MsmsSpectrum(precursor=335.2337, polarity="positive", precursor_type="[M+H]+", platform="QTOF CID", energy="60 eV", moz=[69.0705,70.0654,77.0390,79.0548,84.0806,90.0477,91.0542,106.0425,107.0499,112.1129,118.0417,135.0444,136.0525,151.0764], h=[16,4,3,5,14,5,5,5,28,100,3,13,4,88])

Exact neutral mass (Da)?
334.2256
Top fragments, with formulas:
151.0764 C9H11O2+; 135.0444 C8H7O2+; 112.1129 C7H14N+; 107.0499 C7H7O+; 91.0542 C7H7+; 84.0806 C5H10N+; 79.0548 C6H7+; 69.0705 C5H9+
Fingerprint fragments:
107.0499 = hydroxybenzyl, 91.0542 = benzyl/tropylium, 84.0806 = tetrahydropyridinium (piperidine type)
Assigned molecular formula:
C19H30N2O3
RDBE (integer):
6
Which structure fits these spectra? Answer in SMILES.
COc1ccc(CCC(=O)N(C)C2CCN(C)C(C)C2)cc1OC
